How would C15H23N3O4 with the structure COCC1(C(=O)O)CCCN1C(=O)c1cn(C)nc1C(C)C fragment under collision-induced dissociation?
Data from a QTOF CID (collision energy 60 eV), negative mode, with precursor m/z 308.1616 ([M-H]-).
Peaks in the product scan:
DOMINANT, >30%: 214.0982
INTERMEDIATE, 5-30%: 174.0675, 189.0904, 198.0668, 199.0753, 213.0912, 216.1136
